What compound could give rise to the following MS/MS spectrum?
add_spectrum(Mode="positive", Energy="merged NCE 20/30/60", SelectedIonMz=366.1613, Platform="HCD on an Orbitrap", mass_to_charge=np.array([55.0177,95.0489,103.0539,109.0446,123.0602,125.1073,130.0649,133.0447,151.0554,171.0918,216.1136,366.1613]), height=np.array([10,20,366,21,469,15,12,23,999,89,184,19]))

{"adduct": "[M+H]+", "precursor_ion": "C21H21FN3O2+", "fragments": "216.1136 C12H14N3O+, 171.0918 C11H11N2+, 151.0554 C9H8FO+, 123.0602 C8H8F+, 103.0539 C8H7+", "formula": "C21H20FN3O2", "groups": "amide; benzene ring; pyrazole; aryl fluoride", "smiles": "Cc1nn(CC(=O)NC2CCOc3ccc(F)cc32)cc1-c1ccccc1"}
